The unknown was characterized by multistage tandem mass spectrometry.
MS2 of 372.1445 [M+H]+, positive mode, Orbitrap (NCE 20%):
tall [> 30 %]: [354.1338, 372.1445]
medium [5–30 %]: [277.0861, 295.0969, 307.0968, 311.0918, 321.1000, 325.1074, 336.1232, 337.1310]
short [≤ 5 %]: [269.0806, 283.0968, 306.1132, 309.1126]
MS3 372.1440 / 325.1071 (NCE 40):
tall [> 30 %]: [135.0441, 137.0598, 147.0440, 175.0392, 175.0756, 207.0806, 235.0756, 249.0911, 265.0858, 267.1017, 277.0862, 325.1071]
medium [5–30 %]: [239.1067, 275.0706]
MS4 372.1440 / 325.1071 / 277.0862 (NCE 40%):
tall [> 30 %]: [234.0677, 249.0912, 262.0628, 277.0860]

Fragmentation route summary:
C20H22NO6+, minus CH5NO gives C19H17O5+, minus CH4O2 gives C18H13O3+
Neutral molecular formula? C20H21NO6. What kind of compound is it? Organoheterocyclic compounds / Tetrahydroisoquinolines. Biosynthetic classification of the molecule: Alkaloids; Tyrosine alkaloids; Isoquinoline alkaloids. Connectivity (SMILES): COc1cc2c(cc1O)C1(Cc3ccc4c(c3C1O)OCO4)[N+](C)([O-])CC2. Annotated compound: Fumaritine N-oxide.
